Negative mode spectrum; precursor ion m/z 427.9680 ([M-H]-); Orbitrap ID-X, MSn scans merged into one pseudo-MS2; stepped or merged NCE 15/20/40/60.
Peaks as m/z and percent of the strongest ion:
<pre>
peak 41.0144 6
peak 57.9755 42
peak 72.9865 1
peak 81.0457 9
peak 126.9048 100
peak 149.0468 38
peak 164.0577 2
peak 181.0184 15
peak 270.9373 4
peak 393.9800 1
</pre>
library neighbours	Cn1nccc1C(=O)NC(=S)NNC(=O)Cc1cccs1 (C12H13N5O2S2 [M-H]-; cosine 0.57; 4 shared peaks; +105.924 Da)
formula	C13H12IN5O2S
diagnostic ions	126.9048 = iodide
smiles	Cc1cc(C(=O)NNC(=S)NC(=O)c2ccccc2I)n[nH]1
